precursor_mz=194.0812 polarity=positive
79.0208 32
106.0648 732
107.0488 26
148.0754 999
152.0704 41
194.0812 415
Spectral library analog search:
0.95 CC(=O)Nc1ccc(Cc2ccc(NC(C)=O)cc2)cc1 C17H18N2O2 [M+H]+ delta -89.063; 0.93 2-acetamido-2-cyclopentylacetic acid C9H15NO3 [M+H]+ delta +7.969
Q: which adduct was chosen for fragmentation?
[M+H]+
Formula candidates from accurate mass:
C10H11NO3 (+0.2 ppm), C8H13F2NS (+1.3 ppm), C5H12ClN5O (+4.6 ppm)
Neutral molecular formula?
C10H11NO3
Parent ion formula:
C10H12NO3+
Class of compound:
Benzene and substituted derivatives
Which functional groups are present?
carboxylic acid, amide, benzene ring
Which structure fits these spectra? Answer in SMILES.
CC(=O)Nc1ccc(CC(=O)O)cc1
Name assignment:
actarit
MS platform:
Orbitrap ID-X
Energy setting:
NCE 20%
